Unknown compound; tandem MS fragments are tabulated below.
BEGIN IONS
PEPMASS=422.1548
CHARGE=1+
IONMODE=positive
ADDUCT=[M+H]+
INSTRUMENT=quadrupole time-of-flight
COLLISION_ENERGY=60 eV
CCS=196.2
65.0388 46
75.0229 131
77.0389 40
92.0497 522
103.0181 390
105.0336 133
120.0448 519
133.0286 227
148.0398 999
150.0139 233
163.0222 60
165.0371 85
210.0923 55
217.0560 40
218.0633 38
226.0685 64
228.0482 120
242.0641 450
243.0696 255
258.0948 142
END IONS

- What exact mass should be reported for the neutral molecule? 421.1460
- Parent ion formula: C23H24N3O3S+
- Annotate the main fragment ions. 258.0948 C15H16NOS+; 243.0696 C14H13NOS+; 242.0641 C14H12NOS+; 148.0398 C8H6NO2+; 133.0286 C8H5O2+; 120.0448 C7H6NO+; 103.0181 C7H3O+; 92.0497 C6H6N+
- m/z 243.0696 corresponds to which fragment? C14H13NOS+
- Seeing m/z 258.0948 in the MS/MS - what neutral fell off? C8H8N2O2
- Substructure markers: 105.0336 = benzoyl
- Best-fit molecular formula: C23H23N3O3S
- RDBE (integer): 14
- Please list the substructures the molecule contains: amide; methoxy; benzene ring; piperidine; thiazole
- Structural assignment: COc1ccccc1-c1csc(C2CCCN(C(=O)c3cccc(C(N)=O)c3)C2)n1
